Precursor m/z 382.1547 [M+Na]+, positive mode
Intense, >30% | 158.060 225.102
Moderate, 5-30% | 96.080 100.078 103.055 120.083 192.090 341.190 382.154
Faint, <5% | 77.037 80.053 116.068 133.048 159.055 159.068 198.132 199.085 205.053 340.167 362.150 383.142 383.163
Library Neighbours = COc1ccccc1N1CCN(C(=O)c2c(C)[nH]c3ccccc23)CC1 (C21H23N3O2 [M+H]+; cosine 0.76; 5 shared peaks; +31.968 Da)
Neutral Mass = 359.1645
Candidate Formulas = C21H26ClNO2 (+0.8 ppm), C19H22FN3O3 (+2.7 ppm), C12H19F2N9O2 (+7.0 ppm); 64 CHNOPSFCl formulas within 10 ppm
Formula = C19H22FN3O3
Groups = amide; tertiary amine; benzene ring; morpholine; pyrrolidine
Smiles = O=C(C1CC(F)CN1Cc1ncc(-c2ccccc2)o1)N1CCOCC1
Instrument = Bruker timsTOF Pro 2
Collision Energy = 40 eV
Ccs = 195.5
